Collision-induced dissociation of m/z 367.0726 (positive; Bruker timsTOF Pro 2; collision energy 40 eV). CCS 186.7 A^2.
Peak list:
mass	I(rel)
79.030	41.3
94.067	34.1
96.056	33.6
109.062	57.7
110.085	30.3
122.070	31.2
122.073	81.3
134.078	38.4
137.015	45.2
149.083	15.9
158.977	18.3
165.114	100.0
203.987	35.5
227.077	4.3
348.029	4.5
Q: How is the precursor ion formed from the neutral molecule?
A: [M+H]+
Q: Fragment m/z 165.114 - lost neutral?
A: C8H4Cl2O2
Q: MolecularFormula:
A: C16H16Cl2N4O2
Q: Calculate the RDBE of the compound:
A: 10
Q: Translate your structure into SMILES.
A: O=C(O)C(c1cccc(Cl)c1Cl)N1CCN(c2cnccn2)CC1
Q: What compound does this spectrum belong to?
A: 2-(2,3-dichlorophenyl)-2-[4-(pyrazin-2-yl)piperazin-1-yl]acetic acid
